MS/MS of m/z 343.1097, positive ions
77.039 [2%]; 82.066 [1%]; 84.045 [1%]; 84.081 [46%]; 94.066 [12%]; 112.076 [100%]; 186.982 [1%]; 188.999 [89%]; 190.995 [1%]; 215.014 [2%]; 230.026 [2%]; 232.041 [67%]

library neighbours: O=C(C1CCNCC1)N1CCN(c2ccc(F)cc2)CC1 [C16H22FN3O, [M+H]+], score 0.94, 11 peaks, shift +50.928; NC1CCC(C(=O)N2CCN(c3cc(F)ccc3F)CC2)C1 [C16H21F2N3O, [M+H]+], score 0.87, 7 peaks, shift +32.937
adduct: [M+H]+
candidate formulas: C15H20Cl2N4O (+2.9 ppm), C14H19F4O3P (+4.8 ppm), C17H18F3O2P (+8.1 ppm), C16H23O4PS (-8.9 ppm), C17H23ClO3S (-9.4 ppm); 90 CHNOPSFCl formulas within 10 ppm
formula: C15H20Cl2N4O
groups: amide; secondary amine; pyridine; piperidine; piperazine; aryl chloride
smiles: O=C(C1CCNCC1)N1CCN(c2ncc(Cl)cc2Cl)CC1
name: 1-(3,5-dichloropyridin-2-yl)-4-(piperidine-4-carbonyl)piperazine
instrument: Bruker timsTOF Pro 2
collision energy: 40 eV
ccs: 184.1
